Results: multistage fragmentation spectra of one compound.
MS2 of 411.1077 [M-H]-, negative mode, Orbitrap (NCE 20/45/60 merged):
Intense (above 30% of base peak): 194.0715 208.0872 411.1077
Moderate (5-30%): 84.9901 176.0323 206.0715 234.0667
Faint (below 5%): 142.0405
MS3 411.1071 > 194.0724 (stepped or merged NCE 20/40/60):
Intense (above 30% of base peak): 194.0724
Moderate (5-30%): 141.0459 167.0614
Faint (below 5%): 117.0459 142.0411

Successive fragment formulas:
C21H14F3N4O2- -(C9H6F3NO2)-> C12H8N3-
{"formula": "C21H15F3N4O2", "smiles": "O=C(Cn1c(-c2ccccn2)nc2ccccc21)Nc1ccc(OC(F)(F)F)cc1"}
